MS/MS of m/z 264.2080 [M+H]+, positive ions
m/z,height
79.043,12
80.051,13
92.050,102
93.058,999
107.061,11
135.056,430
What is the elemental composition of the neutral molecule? C15H25N3O. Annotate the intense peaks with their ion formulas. 135.056 C7H7N2O+; 93.058 C6H7N+; 92.050 C6H6N+. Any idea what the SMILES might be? CC(C)CN(CC(C)C)C(=O)NCc1cccnc1. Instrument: Bruker timsTOF Pro 2. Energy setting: 60 eV.
